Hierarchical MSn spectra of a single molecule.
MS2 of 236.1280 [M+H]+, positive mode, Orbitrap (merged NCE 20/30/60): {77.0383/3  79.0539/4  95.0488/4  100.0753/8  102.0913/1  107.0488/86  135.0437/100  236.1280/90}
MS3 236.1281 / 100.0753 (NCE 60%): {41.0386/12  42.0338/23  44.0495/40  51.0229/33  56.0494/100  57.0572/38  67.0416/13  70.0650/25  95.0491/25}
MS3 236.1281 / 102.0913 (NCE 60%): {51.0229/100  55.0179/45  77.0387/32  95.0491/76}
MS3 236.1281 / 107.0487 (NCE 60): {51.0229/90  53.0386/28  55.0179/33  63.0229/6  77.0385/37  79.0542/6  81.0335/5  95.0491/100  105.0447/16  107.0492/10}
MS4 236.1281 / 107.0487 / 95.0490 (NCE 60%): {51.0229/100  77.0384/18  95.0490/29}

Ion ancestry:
C13H18NO3+, minus C8H8O2 gives C5H10NO+
C13H18NO3+, minus C8H6O2 gives C5H12NO+
C13H18NO3+, minus C6H11NO2 gives C7H7O+, minus C gives C6H7O+
Question: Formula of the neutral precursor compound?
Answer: C13H17NO3
Question: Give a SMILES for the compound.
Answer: CC1CN(Cc2ccc(C(=O)O)cc2)CCO1
